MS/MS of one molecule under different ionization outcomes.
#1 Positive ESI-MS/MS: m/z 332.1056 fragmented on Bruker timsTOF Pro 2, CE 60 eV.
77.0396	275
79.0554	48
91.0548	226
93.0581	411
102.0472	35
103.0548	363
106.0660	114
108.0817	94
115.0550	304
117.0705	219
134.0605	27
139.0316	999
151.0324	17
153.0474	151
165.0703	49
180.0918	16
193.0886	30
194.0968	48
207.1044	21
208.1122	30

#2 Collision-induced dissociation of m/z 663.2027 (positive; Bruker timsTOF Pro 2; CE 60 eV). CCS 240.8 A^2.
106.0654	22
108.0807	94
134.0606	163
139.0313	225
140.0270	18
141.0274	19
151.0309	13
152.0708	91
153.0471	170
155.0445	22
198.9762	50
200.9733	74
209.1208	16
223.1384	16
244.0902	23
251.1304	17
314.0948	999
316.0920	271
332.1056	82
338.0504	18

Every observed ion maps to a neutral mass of 331.0983 from 332.1056 as [M+H]+; 331.0977 from 663.2027 as [2M+H]+.
1. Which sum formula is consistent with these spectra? C18H18ClNO3
2. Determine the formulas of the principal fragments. from the [M+H]+ precursor, 139.0316 C8H8Cl+; 115.0550 C9H7+; 103.0548 C8H7+; 93.0581 C6H7N+; 77.0396 C6H5+
3. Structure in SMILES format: Cc1ccc(CCC(=O)Nc2cc(C(=O)O)ccc2C)cc1Cl
